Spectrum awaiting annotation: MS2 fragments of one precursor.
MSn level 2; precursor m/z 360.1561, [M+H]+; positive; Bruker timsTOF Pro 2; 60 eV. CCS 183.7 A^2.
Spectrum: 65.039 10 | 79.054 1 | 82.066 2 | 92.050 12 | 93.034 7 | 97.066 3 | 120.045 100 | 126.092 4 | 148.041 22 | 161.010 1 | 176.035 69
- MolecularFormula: C18H21N3O5
- SMILES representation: CNC(=O)C12CCOCC1CN(C(=O)c1cccc3c1oc(=O)n3C)C2
